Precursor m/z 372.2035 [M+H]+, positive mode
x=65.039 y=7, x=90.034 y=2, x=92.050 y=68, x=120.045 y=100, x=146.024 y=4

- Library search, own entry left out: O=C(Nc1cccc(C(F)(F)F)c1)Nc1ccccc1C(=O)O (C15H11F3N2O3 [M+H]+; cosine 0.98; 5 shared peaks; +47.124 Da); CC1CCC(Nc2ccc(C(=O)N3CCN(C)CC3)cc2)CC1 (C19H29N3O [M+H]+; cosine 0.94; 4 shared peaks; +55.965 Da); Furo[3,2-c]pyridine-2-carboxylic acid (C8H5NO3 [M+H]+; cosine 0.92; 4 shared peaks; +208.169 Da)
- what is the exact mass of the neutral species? 371.1957
- Identify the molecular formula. C19H25N5O3
- SMILES: c1cc(NC(=O)NC(C)C)ccc1C(=O)N1CCC(c2nc(C)no2)CC1
- Name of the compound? 1-{4-[4-(3-methyl-1,2,4-oxadiazol-5-yl)piperidine-1-carbonyl]phenyl}-3-(propan-2-yl)urea
- Instrument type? Bruker timsTOF Pro 2
- Collision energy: 60 eV
- CCS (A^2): 204.7
